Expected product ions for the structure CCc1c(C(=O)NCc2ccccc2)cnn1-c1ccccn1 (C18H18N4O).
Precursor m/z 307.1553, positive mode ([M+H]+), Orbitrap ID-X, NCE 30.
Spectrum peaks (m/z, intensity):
307.1555 (41); 264.1494 (8); 200.0818 (50); 199.0977 (3); 199.0753 (2); 176.0706 (10); 174.1028 (13); 91.0541 (100)
